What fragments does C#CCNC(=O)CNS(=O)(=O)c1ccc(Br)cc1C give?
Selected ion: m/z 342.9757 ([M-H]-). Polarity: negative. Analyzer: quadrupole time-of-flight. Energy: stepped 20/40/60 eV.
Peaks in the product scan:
Intense (> 30 %): 78.9186 [Br-] 232.9280 [C7H6BrO2S-] 247.9386 [C7H7BrNO2S-] 342.9751 [C12H12BrN2O3S-]
Moderate (5–30 %): 168.9655 [C7H6Br-] 287.9329 [C9H7BrNO3S-]
Faint (≤ 5 %): 79.9807 [H2NO2S-] 82.0295 [C4H4NO-] 113.0209 221.9919 223.9721
